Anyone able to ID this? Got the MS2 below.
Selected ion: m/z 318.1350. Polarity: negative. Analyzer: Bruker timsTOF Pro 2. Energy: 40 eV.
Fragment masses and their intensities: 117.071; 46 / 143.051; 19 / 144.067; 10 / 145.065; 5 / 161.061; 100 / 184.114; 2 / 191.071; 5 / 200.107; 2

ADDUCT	[M-H]-
FORMULA	C17H21NO5
SMILES	O=C(O)CC1CN(C(=O)CC2OCCc3ccccc32)CCO1
